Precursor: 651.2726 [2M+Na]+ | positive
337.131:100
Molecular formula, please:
C13H22N4O3S
Can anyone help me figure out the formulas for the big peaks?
337.131 C13H22N4NaO3S+
MS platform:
Bruker timsTOF Pro 2
Which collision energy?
20 eV
Collision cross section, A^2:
236.8
